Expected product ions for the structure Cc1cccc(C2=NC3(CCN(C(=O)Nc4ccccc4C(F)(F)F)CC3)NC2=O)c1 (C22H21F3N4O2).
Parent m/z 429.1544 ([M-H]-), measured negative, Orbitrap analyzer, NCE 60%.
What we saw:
41.9980 56 CNO-
116.0499 101 C8H6N-
185.0712 49 C11H9N2O-
186.0792 31 C11H10N2O-
187.0869 47 C11H11N2O-
198.0789 922 C12H10N2O-
213.0899 60
242.1289 999 C14H16N3O-
